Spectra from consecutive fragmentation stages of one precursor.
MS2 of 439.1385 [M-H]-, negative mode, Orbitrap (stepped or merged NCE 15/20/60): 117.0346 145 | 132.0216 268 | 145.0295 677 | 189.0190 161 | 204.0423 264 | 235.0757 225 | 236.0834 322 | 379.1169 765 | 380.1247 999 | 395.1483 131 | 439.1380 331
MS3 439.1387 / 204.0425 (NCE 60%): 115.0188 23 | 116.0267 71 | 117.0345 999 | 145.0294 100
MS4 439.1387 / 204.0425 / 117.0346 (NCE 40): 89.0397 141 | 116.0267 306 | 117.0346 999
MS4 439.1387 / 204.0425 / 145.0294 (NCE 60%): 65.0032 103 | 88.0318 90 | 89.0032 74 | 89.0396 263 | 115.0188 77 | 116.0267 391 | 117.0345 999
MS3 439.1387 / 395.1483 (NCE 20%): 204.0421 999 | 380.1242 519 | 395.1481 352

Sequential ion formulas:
C24H23O8-, minus C13H15O4 gives C11H8O4-, minus C3H3O3 gives C8H5O-
C24H23O8-, minus C13H15O4 gives C11H8O4-, minus C2H3O2 gives C9H5O2-
C24H23O8-, minus CO2 gives C23H23O6-
{"formula": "C24H24O8", "np_class": "Shikimates and Phenylpropanoids; Lignans", "smiles": "COC(=O)C1(Cc2ccc(O)c(CC3OC3(C)C)c2)OC(=O)C(O)=C1c1ccc(O)cc1", "name": "Butyrolactone III", "main_family": "Trichocomaceae"}
